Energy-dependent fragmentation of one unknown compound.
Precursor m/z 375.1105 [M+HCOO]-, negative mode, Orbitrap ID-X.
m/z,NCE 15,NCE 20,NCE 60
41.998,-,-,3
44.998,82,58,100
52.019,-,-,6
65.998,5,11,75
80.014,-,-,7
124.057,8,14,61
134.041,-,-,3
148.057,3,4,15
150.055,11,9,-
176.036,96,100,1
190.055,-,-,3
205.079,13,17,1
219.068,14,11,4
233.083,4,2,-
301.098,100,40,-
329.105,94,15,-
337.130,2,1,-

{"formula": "C16H15FN4O3", "smiles": "C(=O)(Nc1cccc(F)c1C)c1cn(CC(O)c2ccco2)nn1"}
